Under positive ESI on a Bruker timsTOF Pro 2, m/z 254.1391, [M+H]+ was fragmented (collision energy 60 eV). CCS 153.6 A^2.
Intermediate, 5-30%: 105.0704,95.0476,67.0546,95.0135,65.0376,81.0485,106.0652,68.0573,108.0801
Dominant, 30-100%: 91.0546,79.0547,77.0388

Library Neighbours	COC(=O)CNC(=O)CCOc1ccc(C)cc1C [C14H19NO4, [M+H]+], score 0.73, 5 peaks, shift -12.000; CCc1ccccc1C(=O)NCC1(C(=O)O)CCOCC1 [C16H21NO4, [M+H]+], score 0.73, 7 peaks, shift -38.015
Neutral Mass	253.1314
Formula	C13H19NO4
Smiles	CC1(C)C(NC(=O)C2(C(=O)O)CC2)C2CCOC21
